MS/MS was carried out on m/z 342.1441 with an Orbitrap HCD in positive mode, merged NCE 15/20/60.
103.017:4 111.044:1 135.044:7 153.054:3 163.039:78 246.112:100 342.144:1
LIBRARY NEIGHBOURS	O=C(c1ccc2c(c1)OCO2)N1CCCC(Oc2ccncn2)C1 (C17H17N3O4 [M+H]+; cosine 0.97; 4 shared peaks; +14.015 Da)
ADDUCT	[M+H]+
NEUTRAL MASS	341.1376
CANDIDATE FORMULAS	C18H19N3O4 (-2.1 ppm), C11H21F6N3S (+2.3 ppm), C13H22F3N3O2S (-4.9 ppm); 28 CHNOPSFCl formulas within 5 ppm
FORMULA	C18H19N3O4
FRAGMENTS	246.112 C14H16NO3+, 163.039 C9H7O3+, 135.044 C8H7O2+, 103.017 C7H3O+
GROUPS	ester, amide, methoxy, benzene ring, piperidine, pyrimidine
SMILES	COC(=O)c1ccc(C(=O)N2CCCC(Oc3ncccn3)C2)cc1
